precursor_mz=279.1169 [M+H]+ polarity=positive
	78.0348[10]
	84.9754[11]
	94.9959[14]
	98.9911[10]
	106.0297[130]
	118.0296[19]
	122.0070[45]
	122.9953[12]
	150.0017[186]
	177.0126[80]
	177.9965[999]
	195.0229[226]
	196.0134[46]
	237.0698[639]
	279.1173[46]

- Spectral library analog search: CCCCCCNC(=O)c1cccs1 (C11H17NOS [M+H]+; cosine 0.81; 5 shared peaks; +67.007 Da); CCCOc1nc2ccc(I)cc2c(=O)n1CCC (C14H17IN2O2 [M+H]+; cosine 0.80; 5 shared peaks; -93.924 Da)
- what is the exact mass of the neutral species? 278.1089
- Anyone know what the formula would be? C14H18N2O2S
- Tentative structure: CC(C)N(C(=O)c1csc(-c2ccoc2)n1)C(C)C
- Which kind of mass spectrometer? Bruker timsTOF Pro 2
- Energy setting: stepped 20/40/60 eV
- Collision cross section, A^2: 164.2
